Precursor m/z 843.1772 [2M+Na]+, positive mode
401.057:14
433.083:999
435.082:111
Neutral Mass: 410.0936
Formula: C21H18N2O5S
Rdbe: 14
Instrument: Bruker timsTOF Pro 2
Collision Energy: 20/40/60 eV combined
Ccs: 276.4
